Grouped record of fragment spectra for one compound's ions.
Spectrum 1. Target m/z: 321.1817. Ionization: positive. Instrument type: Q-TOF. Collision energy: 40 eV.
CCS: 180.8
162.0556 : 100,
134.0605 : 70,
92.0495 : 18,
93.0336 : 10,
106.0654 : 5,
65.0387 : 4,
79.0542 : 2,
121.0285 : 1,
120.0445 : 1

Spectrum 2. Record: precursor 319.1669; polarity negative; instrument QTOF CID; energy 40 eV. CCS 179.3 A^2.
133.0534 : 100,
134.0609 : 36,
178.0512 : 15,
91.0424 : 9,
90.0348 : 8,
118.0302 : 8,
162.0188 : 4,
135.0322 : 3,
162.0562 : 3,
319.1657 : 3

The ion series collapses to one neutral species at 320.1744 from 321.1817 as [M+H]+; 320.1742 from 319.1669 as [M-H]-.
Molecular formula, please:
C17H24N2O4
Main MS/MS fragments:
from the [M-H]- precursor, 178.0512 C9H8NO3-; 134.0609 C8H8NO-; 133.0534 C8H7NO-; 91.0424 C6H5N-; 90.0348 C6H4N-
Record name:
[bis(propan-2-yl)carbamoyl]methyl 3-acetamidobenzoate
What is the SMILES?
CC(=O)Nc1cccc(C(=O)OCC(=O)N(C(C)C)C(C)C)c1
